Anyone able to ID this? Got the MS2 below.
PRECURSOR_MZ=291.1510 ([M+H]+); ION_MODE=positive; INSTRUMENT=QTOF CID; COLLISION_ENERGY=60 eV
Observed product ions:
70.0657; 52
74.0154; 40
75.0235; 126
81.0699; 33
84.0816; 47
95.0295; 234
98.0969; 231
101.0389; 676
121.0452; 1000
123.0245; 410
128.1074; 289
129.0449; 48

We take [M+H]+, so the intact neutral weighs 291.1510 - 1.0073 = 290.1437 Da.
Candidate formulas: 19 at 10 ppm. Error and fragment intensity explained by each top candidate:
C9H19FN8S -0.1 ppm, 77%
C16H19FN2O2 +2.3 ppm, 100%
C19H18N2O +6.2 ppm, 61%
C9H16F2N8O +7.6 ppm, 77%
Formula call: C16H19FN2O2 | +2.3 ppm | RDBE 8
With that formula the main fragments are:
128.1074 C7H14NO+, loss of C9H6FNO
98.0969 C6H12N+, loss of C10H8FNO2
95.0295 C6H4F+, loss of C10H16N2O2
84.0816 C5H10N+, loss of C11H10FNO2
81.0699 C6H9+, loss of C10H11FN2O2
75.0235 C6H3+, loss of C10H17FN2O2
74.0154 C6H2+, loss of C10H18FN2O2
70.0657 C4H8N+, loss of C12H12FNO2
Parts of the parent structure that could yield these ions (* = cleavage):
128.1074 *CN1CCOC(C)(C)C1
95.0295 *c1ccc(F)cc1
75.0235 *c1ccc(*)cc1
74.0154 *c1ccc(*)cc1
Compound: 4-{[5-(4-fluorophenyl)-1,3-oxazol-2-yl]methyl}-2,2-dimethylmorpholine. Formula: C16H19FN2O2. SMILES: CC1(C)CN(Cc2ncc(-c3ccc(F)cc3)o2)CCO1.
